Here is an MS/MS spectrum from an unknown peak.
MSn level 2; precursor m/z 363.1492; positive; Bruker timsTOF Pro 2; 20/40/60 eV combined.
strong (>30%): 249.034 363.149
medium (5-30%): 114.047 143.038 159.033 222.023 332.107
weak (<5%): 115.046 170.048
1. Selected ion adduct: [M+H]+
2. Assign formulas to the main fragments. 332.107 C16H18N3O3S+; 249.034 C11H9N2O3S+; 170.048 C10H6N2O+
3. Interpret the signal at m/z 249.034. C11H9N2O3S+
4. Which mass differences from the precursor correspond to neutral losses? CH5N (methylamine) to 332.107
5. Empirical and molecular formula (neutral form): C17H22N4O3S
6. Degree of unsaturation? 9
7. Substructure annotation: amide, sulfone, secondary amine, benzene ring, piperidine, pyrazole
8. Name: 1-[1-(2-methanesulfonylphenyl)-1H-pyrazole-4-carbonyl]-N-methylpiperidin-3-amine
9. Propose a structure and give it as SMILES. CNC1CCCN(C(=O)c2cnn(-c3ccccc3S(C)(=O)=O)c2)C1
